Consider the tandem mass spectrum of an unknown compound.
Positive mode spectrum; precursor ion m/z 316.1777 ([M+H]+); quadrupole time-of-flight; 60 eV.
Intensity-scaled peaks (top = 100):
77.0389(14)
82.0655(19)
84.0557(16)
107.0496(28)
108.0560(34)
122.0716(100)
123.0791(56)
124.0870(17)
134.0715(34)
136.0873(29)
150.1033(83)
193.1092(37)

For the [M+H]+ case the neutral comes to 316.1777 - 1.0073 = 315.1704 Da.
24 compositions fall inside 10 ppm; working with C16H21N5O2 (+2.9 ppm; RDBE 9).
Fragments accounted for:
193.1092 C9H13N4O+, loss of C7H9NO
150.1033 C8H12N3+, loss of C8H10N2O2
134.0715 C7H8N3+, loss of C9H14N2O2
122.0716 C6H8N3+, loss of C10H14N2O2
108.0560 C5H6N3+, loss of C11H16N2O2
Fragment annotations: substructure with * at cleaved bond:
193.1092 *C(=O)N1CCC(c2nncn2C)CC1
150.1033 *CCC(CC*)c1nncn1C
This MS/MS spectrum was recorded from Cn1cnnc1C1CCN(C(=O)NCc2cccc(O)c2)CC1, which has the formula C16H21N5O2.
